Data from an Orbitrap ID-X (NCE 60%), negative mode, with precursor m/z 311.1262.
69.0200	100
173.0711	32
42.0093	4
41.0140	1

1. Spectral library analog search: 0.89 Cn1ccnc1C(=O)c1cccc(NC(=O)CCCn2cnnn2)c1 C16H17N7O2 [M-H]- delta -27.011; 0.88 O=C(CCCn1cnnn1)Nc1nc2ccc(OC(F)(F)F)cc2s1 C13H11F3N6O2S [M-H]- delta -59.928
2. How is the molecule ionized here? [M-H]-
3. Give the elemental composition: C15H16N6O2
4. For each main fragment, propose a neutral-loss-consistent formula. 69.0200 CHN4-
5. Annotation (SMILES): Cc1cc(=O)[nH]c2cc(NC(=O)CCCn3cnnn3)ccc12
